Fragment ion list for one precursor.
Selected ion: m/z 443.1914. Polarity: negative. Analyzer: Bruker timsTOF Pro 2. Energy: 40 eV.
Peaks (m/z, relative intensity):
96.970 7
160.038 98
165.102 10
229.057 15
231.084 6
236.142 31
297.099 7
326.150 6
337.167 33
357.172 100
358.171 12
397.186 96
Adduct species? [M+HCOO]-. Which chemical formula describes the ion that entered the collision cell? C20H26F3N4O4-. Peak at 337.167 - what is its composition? C19H21N4O2-. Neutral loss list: CH2O2 (formic acid from the adduct) to 397.186. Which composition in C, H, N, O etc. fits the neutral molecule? C19H25F3N4O2. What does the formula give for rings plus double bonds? 8. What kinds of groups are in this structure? amide; tertiary amine; pyridine; piperazine; trifluoromethyl. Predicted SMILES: Cc1ncc(C(F)(F)F)cc1C(=O)N1CCN(C2(C(N)=O)CCCCC2)CC1.
